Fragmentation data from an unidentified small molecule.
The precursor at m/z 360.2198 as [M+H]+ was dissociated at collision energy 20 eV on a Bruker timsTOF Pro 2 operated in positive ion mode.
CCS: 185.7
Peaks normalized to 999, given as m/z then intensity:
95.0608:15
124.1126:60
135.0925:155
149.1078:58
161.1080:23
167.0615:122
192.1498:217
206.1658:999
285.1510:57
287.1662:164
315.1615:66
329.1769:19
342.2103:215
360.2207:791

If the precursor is [M+H]+, then M = 360.2198 - 1.0073 = 359.2125 Da.
Entry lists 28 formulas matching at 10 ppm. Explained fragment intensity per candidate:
C19H26FN5O +1.1 ppm, 86%
C22H25N5 +4.3 ppm, 80%
C19H29N5S -5.1 ppm, 76%
C14H29N7O2S +6.1 ppm, 84%
No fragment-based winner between C19H26FN5O and C14H29N7O2S; C19H26FN5O is assigned (+1.1 ppm, RDBE 9).
Annotated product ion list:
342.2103 C19H25FN5+, loss of water (H2O)
315.1615 C17H20FN4O+, loss of dimethylamine or ethylamine (C2H7N)
287.1662 C16H20FN4+, loss of C3H7NO
192.1498 C11H18N3+, loss of C8H9FN2O
167.0615 C8H8FN2O+, loss of C11H19N3
149.1078 C9H13N2+, loss of C10H14FN3O
124.1126 C8H14N+, loss of C11H13FN4O
This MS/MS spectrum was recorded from CCN1CCCC(CN(C)C(=O)c2ccc(F)cn2)C1c1cnn(C)c1, which has the formula C19H26FN5O.
